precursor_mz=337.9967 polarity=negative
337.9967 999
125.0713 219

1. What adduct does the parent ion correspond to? [M-H]-
2. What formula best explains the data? C13H14BrN3OS
3. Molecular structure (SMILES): CC(C)CC(=O)Nc1nc(-c2ccc(Br)cc2)ns1
4. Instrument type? Orbitrap ID-X
5. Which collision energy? NCE 20%
